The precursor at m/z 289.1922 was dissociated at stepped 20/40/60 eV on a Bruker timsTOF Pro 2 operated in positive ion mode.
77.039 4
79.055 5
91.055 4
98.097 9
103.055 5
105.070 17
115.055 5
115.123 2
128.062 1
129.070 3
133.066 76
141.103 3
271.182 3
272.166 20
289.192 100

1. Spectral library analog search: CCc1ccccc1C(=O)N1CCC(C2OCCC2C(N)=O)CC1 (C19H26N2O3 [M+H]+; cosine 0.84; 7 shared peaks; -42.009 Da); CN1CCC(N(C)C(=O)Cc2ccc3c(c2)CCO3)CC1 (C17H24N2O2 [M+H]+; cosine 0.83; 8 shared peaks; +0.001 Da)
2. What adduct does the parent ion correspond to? [M+H]+
3. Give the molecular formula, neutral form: C17H24N2O2
4. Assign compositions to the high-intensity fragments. 272.166 C17H22NO2+, 133.066 C9H9O+, 105.070 C8H9+
5. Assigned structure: NCC1CCCCN1C(=O)CC1OCCc2ccccc21
